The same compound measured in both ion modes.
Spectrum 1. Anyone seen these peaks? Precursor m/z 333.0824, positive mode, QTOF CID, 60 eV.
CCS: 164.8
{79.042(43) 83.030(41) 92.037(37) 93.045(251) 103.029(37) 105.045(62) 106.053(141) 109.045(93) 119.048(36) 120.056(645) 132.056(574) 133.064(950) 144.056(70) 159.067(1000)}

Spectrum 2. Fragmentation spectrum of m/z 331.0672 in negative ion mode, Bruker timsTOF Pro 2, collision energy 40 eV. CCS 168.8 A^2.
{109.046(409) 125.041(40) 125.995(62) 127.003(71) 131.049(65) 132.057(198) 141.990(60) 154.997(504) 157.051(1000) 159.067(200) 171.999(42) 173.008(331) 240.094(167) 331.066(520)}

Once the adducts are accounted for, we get 332.0751 from 333.0824 as [M+H]+; 332.0745 from 331.0672 as [M-H]-.
{"formula": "C15H13FN4O2S", "fragments": "from the [M-H]- precursor, 173.008 C7H6FO2S-; 159.067 C8H7N4-; 157.051 C8H5N4-; 154.997 C7H4FOS-; 109.046 C7H6F-", "smiles": "Cc1cc(F)ccc1S(=O)(=O)Nc1cccnc1-n1cccn1", "name": "4-fluoro-2-methyl-N-[2-(1H-pyrazol-1-yl)pyridin-3-yl]benzene-1-sulfonamide"}
